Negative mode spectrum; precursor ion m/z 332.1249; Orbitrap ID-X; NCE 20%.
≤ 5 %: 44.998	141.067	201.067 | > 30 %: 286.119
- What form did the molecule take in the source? [M+HCOO]-
- Formulas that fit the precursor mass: C15H17N3O3 (-1.0 ppm), C7H19ClFN7O2 (-2.0 ppm), C9H18N7O2P (+2.6 ppm), C8H23ClN5O2P (-3.8 ppm), C8H14FN9O2 (+4.3 ppm); 13 CHNOPSFCl formulas within 5 ppm
- Anyone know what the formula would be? C15H17N3O3
- Neutral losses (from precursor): CH2O2 (formic acid from the adduct) to 286.119
- Please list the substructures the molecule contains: amide; pyridine; furan
- Annotated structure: CC(C)NC(=O)CNC(=O)c1ccnc(-c2ccco2)c1
